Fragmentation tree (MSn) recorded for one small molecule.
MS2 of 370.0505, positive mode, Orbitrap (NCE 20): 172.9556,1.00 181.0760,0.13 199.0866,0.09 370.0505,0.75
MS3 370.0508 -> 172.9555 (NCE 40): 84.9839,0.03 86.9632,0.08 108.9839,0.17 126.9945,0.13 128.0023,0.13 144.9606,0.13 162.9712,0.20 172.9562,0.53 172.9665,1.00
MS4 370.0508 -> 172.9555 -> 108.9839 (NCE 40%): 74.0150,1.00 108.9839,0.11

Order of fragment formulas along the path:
C19H14Cl2N3O+ -(C12H11N3)-> C7H3Cl2O+ -(CHClO)-> C6H2Cl+
By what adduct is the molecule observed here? [M+H]+
Neutral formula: C19H13Cl2N3O
Translate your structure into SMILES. O=C(NN=C(c1ccccc1)c1cccnc1)c1ccc(Cl)cc1Cl
